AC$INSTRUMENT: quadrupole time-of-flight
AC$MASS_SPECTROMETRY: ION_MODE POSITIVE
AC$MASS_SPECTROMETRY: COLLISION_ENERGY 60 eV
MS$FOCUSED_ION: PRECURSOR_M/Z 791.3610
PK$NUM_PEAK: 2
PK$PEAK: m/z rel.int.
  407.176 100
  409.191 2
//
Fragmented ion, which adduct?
[2M+Na]+
Q: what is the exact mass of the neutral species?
384.1849
Molecular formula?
C22H25FN2O3
